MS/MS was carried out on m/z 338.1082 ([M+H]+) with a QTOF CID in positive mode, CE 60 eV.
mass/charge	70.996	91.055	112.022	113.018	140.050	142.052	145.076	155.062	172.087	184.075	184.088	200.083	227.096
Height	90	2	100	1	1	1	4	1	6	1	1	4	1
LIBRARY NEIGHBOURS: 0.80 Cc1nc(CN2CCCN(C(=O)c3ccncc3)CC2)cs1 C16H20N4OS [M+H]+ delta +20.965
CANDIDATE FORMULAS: C11H14F3N5O4 (+3.4 ppm), C17H15N5OS (+3.5 ppm), C11H22F3NO3S2 (+4.8 ppm), C10H22ClF2N3O3S (-8.7 ppm), C7H16F4N7O2P (-8.9 ppm); 71 CHNOPSFCl formulas within 10 ppm
FORMULA: C17H15N5OS
FRAGMENTS: 112.022 C5H6NS+
SMILES: c1(=O)c2cnn(-c3ccccc3C)c2ncn1Cc1csc(C)n1
